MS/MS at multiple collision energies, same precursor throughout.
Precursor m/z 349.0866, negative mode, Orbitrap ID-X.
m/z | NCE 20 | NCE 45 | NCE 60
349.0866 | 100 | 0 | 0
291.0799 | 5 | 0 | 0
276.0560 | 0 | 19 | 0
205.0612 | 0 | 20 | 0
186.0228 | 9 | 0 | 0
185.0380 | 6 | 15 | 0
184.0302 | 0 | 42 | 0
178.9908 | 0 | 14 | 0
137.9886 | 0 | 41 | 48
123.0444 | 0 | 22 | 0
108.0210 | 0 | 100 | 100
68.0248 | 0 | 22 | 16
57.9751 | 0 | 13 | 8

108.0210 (C6H4O2-) becomes the base peak at high energy, while 349.0866 (C16H17N2O5S-) holds that role at low energy.
{"adduct": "[M-H]-", "fragments": "276.0560 C13H12N2O3S-, 185.0380 C7H9N2O2S-, 178.9908 C7H3N2O2S-, 123.0444 C7H7O2-, 108.0210 C6H4O2-", "formula": "C16H18N2O5S", "smiles": "CCOC(=O)Cc1csc(NC(=O)COc2ccc(OC)cc2)n1"}
